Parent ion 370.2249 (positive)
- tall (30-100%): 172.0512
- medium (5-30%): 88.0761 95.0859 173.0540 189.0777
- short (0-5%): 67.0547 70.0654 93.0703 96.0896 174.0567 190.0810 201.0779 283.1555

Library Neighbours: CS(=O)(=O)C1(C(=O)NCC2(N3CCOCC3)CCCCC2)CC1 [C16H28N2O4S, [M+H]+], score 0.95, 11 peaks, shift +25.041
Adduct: [M+H]+
Formula: C20H27N5O2
Rdbe: 10
Smiles: c1ccccc1-n1ncc(C(=O)NCC2(N3CCOCC3)CCCCC2)n1
Instrument: Bruker timsTOF Pro 2
Collision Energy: 40 eV
Ccs: 193.6
